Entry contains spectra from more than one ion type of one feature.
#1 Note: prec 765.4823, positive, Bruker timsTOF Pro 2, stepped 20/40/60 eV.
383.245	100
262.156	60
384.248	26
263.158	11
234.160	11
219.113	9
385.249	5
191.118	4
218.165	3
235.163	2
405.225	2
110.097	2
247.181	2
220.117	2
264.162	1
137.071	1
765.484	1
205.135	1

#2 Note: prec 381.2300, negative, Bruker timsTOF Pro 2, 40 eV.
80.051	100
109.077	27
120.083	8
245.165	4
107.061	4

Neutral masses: 382.2375 from 765.4823 as [2M+H]+; 382.2373 from 381.2300 as [M-H]-.
What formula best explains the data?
C22H30N4O2
Peak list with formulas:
from the [M-H]- precursor, 245.165 C15H21N2O-, 120.083 C8H10N-, 109.077 C6H9N2-, 107.061 C6H7N2-, 80.051 C5H6N-
What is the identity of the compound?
3-cyano-N-({1-[(3,4-dimethylphenyl)carbamoyl]cyclopentyl}methyl)piperidine-3-carboxamide
SMILES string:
C(#N)C1(C(=O)NCC2(C(=O)Nc3ccc(C)c(C)c3)CCCC2)CCCNC1
